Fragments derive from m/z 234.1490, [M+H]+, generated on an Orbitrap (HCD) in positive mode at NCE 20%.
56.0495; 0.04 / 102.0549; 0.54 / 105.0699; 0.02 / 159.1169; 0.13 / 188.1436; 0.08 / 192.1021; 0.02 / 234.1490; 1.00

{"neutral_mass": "233.1416", "formula": "C14H19NO2", "rdbe": "6", "smiles": "Cc1ccccc1C1CC(C)N(CC(=O)O)C1"}
